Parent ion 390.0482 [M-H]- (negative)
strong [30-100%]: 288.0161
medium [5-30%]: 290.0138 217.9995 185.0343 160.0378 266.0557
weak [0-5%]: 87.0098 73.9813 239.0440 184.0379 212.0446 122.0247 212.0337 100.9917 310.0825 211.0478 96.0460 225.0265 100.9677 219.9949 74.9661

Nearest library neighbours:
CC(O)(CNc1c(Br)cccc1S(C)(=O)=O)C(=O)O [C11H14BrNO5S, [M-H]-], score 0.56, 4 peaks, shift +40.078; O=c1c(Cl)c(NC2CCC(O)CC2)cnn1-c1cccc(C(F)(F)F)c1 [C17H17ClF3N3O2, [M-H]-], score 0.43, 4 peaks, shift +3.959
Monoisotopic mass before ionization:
391.0547
Formulas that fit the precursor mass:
C11H15F2NO12 (-1.9 ppm), C15H13ClF3N3O4 (+2.1 ppm), C10H9F3N9O3P (+9.4 ppm); 188 CHNOPSFCl formulas within 10 ppm
Which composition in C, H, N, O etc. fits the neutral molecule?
C15H13ClF3N3O4
Precursor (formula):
C15H12ClF3N3O4-
Main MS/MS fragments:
288.0161 C11H6ClF3N3O-; 239.0440 C11H6F3N2O-; 87.0098 C3H3O3-
Candidate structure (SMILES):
OC(=O)C(C)(O)CNc1cnn(-c2cccc(C(F)(F)F)c2)c(=O)c1Cl
Which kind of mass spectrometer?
Bruker timsTOF Pro 2
Collision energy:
40 eV
CCS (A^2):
188.0
